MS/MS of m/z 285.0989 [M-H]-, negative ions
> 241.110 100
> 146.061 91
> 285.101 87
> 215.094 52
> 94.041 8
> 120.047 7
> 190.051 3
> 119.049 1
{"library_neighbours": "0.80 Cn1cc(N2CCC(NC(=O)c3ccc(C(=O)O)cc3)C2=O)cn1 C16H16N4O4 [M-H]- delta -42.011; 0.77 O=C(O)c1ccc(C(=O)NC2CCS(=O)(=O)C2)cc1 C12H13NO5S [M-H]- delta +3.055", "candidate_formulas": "C14H14N4O3 (-1.4 ppm), C11H20F2O4S (+4.0 ppm), C14H17ClF2N2 (+4.7 ppm), C8H16F2N4O5 (-9.4 ppm); 32 CHNOPSFCl formulas within 10 ppm", "formula": "C14H14N4O3", "fragments": "241.110 C13H13N4O-, 215.094 C11H11N4O-, 146.061 C9H8NO-", "smiles": "Cc1nnc2n1CCN(C(=O)c1cccc(C(=O)O)c1)C2", "name": "3-{3-methyl-5H,6H,7H,8H-[1,2,4]triazolo[4,3-a]pyrazine-7-carbonyl}benzoic acid", "instrument": "Bruker timsTOF Pro 2", "collision_energy": "20 eV", "ccs": "171.7"}
